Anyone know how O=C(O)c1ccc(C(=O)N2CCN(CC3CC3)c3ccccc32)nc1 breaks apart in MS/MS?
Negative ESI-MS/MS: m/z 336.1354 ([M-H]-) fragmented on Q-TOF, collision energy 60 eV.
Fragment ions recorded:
strong (>30%): 131.062 132.069
medium (5-30%): 117.047 130.054 187.125
weak (<5%): 92.051 132.034 159.056 195.055 222.066
